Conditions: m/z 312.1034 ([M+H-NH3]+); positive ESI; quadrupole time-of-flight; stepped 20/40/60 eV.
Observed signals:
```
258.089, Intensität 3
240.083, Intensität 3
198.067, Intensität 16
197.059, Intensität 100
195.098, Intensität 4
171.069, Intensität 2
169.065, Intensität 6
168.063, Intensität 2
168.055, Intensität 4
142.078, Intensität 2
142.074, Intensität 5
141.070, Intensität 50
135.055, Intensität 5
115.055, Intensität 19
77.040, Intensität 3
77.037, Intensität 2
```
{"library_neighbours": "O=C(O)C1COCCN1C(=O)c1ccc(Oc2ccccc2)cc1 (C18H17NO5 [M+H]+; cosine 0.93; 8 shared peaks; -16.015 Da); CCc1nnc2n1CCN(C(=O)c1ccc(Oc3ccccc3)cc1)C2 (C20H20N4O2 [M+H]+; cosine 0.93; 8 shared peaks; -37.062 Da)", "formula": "C18H17FN2O3", "rdbe": "11", "smiles": "NC(=O)C1CC(F)CN1C(=O)c1cccc(Oc2ccccc2)c1", "name": "(2S,4R)-4-fluoro-1-(3-phenoxybenzoyl)pyrrolidine-2-carboxamide"}
